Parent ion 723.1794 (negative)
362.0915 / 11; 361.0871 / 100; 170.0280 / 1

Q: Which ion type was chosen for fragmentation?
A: [2M-H]-
Q: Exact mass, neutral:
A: 362.0936
Q: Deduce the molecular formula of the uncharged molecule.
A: C17H18N2O5S
Q: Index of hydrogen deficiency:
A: 10
Q: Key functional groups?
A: amide; sulfonamide; benzene ring
Q: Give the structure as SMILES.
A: Cc1ccc(S(N)(=O)=O)cc1C(=O)NCc1ccc2c(c1)OCCO2
Q: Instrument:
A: Bruker timsTOF Pro 2
Q: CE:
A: 40 eV
Q: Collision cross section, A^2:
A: 242.6
